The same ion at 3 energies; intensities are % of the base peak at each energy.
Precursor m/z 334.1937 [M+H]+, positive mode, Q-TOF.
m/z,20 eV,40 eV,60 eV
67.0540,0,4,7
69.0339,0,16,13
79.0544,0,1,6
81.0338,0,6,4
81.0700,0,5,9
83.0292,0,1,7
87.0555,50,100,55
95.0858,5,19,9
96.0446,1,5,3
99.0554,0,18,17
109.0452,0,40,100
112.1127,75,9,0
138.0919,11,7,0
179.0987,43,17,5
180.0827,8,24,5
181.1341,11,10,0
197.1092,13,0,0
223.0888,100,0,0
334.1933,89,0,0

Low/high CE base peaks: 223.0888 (C11H12FN2O2+) / 109.0452 (C7H6F+).
Q: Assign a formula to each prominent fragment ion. 223.0888 C11H12FN2O2+; 197.1092 C10H14FN2O+; 181.1341 C10H17N2O+; 180.0827 C10H11FNO+; 179.0987 C10H12FN2+; 138.0919 C8H12NO+; 112.1127 C7H14N+; 109.0452 C7H6F+
What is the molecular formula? C18H24FN3O2
Known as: N-[2-({6,6-dimethyl-3-azabicyclo[3.1.0]hexane-3-carbonyl}amino)ethyl]-2-(3-fluorophenyl)acetamide
Resolved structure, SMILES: CC1(C)C2CN(C(=O)NCCNC(=O)Cc3cccc(F)c3)CC21
